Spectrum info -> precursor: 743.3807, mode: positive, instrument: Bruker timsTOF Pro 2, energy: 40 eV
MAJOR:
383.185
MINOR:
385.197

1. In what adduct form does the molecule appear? [2M+Na]+
2. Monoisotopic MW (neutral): 360.1950
3. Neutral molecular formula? C22H24N4O
4. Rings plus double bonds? 13
